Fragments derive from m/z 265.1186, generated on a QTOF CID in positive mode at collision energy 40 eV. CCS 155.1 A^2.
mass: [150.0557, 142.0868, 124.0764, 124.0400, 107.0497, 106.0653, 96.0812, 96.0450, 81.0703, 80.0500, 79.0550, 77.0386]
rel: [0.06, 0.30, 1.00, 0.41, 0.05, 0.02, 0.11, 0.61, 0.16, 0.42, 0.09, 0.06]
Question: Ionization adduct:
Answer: [M+H]+
Question: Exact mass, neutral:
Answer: 264.1110
Question: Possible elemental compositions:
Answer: C13H16N2O4 (+1.2 ppm), C8H17ClN6O2 (+4.4 ppm), C7H17N6O3P (+5.1 ppm); 17 CHNOPSFCl formulas within 10 ppm
Question: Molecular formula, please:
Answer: C13H16N2O4
Question: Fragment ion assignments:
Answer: 142.0868 C7H12NO2+, 124.0764 C7H10NO+, 124.0400 C6H6NO2+, 96.0812 C6H10N+, 96.0450 C5H6NO+, 81.0703 C6H9+, 80.0500 C5H6N+, 79.0550 C6H7+
Question: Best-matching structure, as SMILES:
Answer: OC(=O)C1CC2CCC1N2C(=O)Cc1cc(C)on1
